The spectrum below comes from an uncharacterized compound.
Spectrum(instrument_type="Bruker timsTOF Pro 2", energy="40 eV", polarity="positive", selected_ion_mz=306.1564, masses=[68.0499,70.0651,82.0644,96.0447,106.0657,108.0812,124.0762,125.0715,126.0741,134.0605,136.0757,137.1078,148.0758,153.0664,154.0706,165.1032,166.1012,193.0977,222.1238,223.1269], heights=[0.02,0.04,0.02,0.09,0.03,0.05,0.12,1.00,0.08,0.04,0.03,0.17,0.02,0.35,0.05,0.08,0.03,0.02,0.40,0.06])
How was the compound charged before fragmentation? [M+H]+. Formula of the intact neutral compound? C14H19N5O3. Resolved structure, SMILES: O=c1n(C)c(CN2CCCC2c2noc(C)n2)cc(=O)n1C.
